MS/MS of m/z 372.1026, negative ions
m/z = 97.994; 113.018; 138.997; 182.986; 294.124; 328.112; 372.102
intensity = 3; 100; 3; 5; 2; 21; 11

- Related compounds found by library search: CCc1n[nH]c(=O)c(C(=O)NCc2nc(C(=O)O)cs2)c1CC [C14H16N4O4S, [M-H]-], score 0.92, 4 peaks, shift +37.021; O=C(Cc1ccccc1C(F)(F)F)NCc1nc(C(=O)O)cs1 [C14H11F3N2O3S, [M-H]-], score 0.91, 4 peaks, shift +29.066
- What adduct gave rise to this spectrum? [M-H]-
- Monoisotopic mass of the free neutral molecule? 373.1096
- Assigned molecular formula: C18H19N3O4S
- Fragment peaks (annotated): 328.112 C17H18N3O2S-; 182.986 C6H3N2O3S-; 113.018 C4H5N2S-
- DBE: 11
- Which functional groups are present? carboxylic acid; amide; lactam; benzene ring; thiazole
- What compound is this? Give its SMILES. n1c(C(=O)O)csc1CNC(=O)C1CCN(c2ccc(C)c(C)c2)C1=O
- Instrument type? Bruker timsTOF Pro 2
- CE: stepped 20/40/60 eV
- CCS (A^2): 188.7
